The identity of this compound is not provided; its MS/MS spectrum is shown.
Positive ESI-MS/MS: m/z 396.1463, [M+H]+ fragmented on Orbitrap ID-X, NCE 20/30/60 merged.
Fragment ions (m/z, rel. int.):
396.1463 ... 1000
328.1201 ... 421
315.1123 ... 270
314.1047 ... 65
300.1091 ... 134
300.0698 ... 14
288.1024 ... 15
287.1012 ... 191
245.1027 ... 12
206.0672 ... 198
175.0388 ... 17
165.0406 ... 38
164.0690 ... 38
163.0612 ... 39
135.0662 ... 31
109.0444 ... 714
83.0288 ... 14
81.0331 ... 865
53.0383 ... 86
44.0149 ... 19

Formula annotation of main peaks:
328.1201 C16H15FN5O2+; 287.1012 C13H13N5O3+; 206.0672 C8H8N5O2+; 109.0444 C7H6F+; 81.0331 C5H5O+
Precursor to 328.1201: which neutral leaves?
C4H4O
Formula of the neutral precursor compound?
C20H18FN5O3
How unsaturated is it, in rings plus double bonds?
14
Give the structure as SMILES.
C1CN(Cc2ccco2)c2nc3c(c(=O)n(Cc4ccccc4F)c(=O)n3C)n21
